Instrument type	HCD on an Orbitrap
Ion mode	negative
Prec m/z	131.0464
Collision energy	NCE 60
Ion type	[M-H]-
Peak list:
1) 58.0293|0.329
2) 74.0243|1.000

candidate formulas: C4H8N2O3 (+1.4 ppm)
formula: C4H8N2O3
fragments: 74.0243 C2H4NO2-, 58.0293 C2H4NO-
rdbe: 2
smiles: NCC(=O)NCC(=O)O
name: Glycylglycine
